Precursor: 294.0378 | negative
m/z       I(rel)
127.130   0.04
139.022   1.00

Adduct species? [M-H]-. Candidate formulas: C12H13N3O2S2 (+0.5 ppm), C6H16Cl2FN5OS (+4.8 ppm), C8H14Cl2F3N3O (-5.2 ppm), C7H13F3NO6P (+6.2 ppm), C11H12ClF2NO4 (+9.4 ppm); 57 CHNOPSFCl formulas within 10 ppm. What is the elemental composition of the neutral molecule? C12H13N3O2S2. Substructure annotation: ester; methoxy; thioether; thiophene. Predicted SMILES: COC(=O)c1cc(CSc2nnc(C3CC3)[nH]2)cs1. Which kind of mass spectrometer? Bruker timsTOF Pro 2. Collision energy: 60 eV. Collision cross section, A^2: 252.9.
